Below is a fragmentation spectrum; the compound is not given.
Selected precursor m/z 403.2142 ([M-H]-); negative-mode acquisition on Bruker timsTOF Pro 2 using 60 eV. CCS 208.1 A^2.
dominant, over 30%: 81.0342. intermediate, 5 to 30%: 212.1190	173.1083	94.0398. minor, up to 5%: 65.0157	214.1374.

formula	C24H28N4O2
smiles	CC(C)c1ccc(Cn2nccc2NC(=O)C(=O)NC(C)(C)c2ccccc2)cc1
